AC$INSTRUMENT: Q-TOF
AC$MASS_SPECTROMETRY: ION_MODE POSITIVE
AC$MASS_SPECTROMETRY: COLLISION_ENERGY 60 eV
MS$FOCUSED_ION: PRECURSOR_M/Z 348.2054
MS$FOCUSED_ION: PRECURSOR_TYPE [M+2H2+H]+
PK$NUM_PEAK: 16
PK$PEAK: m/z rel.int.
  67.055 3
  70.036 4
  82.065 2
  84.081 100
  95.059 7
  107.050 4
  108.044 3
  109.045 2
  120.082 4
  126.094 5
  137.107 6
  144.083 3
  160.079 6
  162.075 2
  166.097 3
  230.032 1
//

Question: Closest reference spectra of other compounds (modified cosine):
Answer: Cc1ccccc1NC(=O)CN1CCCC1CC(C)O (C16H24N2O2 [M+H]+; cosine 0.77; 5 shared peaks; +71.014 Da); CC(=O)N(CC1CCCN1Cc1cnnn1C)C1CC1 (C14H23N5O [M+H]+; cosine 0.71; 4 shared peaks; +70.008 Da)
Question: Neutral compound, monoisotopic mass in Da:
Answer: 343.1678
Question: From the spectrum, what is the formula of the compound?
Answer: C14H25N5O3S
Question: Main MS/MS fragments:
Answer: 84.081 C5H10N+; 67.055 C5H7+
Question: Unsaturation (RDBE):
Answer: 5
Question: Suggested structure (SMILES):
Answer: CCc1nc(CN2CCCC(S(=O)(=O)N3CCOCC3)C2)n[nH]1
